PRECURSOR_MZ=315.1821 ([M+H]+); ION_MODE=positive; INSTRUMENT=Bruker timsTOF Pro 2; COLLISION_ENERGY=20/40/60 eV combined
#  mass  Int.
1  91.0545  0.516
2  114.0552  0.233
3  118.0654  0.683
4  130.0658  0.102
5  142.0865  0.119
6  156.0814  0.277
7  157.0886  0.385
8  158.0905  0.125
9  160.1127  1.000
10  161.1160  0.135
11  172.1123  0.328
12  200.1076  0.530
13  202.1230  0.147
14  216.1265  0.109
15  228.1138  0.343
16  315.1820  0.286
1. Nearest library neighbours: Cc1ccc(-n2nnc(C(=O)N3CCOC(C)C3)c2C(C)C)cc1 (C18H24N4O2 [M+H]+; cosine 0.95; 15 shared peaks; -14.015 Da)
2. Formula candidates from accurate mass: C12H25F3N4S (-1.2 ppm), C17H22N4O2 (+1.7 ppm), C12H20F2N8 (-9.8 ppm); 28 CHNOPSFCl formulas within 10 ppm
3. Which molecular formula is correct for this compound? C17H22N4O2
4. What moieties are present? amide, benzene ring, morpholine
5. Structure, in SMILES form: C1COCCN1C(=O)c1nnn(-c2ccc(C)cc2)c1C(C)C
